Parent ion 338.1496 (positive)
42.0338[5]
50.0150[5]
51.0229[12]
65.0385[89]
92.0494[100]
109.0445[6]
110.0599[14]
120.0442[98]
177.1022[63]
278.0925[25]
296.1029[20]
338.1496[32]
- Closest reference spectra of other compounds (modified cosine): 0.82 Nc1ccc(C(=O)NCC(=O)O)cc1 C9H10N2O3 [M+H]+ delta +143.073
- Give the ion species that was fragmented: [M+H]+
- Candidate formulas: C17H21F2N3S (-0.3 ppm), C11H20F5N3O3 (-0.5 ppm), C7H19F4N9S (+0.9 ppm), C19H19N3O3 (-0.9 ppm); 23 CHNOPSFCl formulas within 5 ppm
- What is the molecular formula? C19H19N3O3
- Identify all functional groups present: amide; benzene ring; pyridine
- Elucidated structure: Cc1ccc(C(=O)NCCCNc2cc(=O)oc3ccccc23)cn1
- What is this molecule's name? 6-methyl-N-{3-[(2-oxo-2H-chromen-4-yl)amino]propyl}nicotinamide
- Instrument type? Orbitrap ID-X, MSn scans merged into one pseudo-MS2
- Energy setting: NCE 20/30/40/45/60 merged
